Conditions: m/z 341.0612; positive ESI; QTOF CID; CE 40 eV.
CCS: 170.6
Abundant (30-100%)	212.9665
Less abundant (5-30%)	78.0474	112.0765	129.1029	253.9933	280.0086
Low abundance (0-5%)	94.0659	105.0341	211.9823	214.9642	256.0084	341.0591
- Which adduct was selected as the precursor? [M+H]+
- Give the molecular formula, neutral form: C13H17BrN4O2
- Proposed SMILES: O=C(c1[nH]nc(C2CC2)c1Br)N1CCOC2CNCC21
